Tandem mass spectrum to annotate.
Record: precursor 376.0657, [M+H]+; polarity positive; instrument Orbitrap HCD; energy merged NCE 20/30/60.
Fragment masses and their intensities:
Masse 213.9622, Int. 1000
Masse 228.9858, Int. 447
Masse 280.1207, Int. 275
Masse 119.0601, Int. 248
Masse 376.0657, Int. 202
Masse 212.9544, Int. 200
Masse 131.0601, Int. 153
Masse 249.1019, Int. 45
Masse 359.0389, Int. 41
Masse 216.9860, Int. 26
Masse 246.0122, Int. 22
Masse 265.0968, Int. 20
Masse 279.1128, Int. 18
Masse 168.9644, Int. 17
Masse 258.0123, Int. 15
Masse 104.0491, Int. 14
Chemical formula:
C17H18BrN3O2
Best-matching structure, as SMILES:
c1cccc2nc(CNCc3cc(Br)cc(OC)c3OC)[nH]c12
